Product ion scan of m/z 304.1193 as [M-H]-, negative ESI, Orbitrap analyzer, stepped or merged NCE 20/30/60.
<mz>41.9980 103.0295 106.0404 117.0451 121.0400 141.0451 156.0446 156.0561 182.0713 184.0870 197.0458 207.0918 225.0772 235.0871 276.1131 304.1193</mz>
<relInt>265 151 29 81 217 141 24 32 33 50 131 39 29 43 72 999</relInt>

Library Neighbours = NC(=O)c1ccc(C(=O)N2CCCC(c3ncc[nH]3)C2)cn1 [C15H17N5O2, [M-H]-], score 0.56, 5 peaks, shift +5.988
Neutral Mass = 305.1277
Formula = C17H15N5O
Smiles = Cc1cn(-c2ccccc2)nc1C=NNC(=O)c1ccncc1
Name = N'-[(4-methyl-1-phenyl-1H-pyrazol-3-yl)methylene]isonicotinohydrazide
